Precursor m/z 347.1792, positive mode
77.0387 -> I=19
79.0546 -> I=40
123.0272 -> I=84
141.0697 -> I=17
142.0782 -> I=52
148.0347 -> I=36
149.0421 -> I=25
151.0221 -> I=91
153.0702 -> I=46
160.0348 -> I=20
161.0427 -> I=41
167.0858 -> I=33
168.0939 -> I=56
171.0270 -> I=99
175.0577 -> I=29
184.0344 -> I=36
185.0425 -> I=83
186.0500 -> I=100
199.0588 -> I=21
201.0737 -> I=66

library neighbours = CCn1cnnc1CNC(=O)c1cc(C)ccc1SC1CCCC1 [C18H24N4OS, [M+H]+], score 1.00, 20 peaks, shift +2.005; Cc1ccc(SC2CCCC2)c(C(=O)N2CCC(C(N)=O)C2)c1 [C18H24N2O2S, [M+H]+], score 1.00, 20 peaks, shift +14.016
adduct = [M+H]+
formula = C19H26N2O2S
smiles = Cc1ccc(SC2CCCC2)c(C(=O)NC2CCC(=O)N(C)C2)c1
name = 2-(cyclopentylsulfanyl)-5-methyl-N-(1-methyl-6-oxopiperidin-3-yl)benzamide
instrument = Bruker timsTOF Pro 2
collision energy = 60 eV
ccs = 187.2
